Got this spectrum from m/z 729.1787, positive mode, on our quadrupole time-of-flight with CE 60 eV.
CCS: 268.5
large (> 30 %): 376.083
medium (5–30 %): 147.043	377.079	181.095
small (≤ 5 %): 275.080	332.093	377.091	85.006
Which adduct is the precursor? [2M+Na]+
Based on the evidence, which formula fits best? C16H17ClFN3O3
Which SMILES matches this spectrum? CCCN(Cc1c(F)cccc1Cl)C(=O)c1cc(C(=O)O)nn1C
